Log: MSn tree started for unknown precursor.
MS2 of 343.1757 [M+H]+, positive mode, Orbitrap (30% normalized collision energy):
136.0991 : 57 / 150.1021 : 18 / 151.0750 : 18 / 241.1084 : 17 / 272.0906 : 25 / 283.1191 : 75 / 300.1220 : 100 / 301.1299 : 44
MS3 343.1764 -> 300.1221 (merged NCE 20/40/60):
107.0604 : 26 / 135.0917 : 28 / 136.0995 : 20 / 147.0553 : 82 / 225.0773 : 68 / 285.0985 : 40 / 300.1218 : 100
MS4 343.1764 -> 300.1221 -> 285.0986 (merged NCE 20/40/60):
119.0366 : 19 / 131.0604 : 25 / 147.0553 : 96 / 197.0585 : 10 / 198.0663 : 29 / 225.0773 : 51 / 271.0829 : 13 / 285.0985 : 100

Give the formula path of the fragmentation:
C18H23N4O3+ -(C3H7)-> C15H16N4O3+ -(CH3)-> C14H13N4O3+
Question: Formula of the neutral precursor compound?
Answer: C18H22N4O3
Question: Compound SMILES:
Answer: CCN(c1ccc(NC(=O)c2cnc(C(=O)OC)cn2)cc1)C(C)C
